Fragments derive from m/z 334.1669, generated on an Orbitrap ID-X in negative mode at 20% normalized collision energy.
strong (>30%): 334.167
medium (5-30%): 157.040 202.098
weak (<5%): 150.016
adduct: [M-H]-
formula: C19H21N5O
rdbe: 12
smiles: O=C(Cc1[nH]nc2ccccc12)Nc1cc(C2CC3CCC2C3)[nH]n1
